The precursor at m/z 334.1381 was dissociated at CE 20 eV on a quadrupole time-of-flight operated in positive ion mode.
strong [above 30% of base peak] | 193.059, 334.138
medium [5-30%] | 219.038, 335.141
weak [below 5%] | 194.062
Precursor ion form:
[M+H]+
Proposed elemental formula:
C14H18F3N3O3
Elucidated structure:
CC1(NC(=O)Nc2ccnc(OCC(F)(F)F)c2)CCOCC1
